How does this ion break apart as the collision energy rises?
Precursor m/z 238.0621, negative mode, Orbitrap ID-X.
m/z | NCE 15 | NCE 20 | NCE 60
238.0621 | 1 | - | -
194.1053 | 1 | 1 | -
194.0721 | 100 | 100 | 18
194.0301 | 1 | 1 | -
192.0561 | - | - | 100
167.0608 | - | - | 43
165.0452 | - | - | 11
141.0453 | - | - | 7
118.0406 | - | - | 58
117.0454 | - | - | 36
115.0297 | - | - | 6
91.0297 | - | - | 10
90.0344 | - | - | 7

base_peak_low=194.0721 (C12H8N3-); base_peak_high=192.0561 (C12H6N3-)
{"adduct": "[M-H]-", "fragments": "194.0721 C12H8N3-; 192.0561 C12H6N3-; 117.0454 C7H5N2-", "formula": "C13H9N3O2", "smiles": "O=C(O)c1cccnc1-n1cnc2ccccc21"}
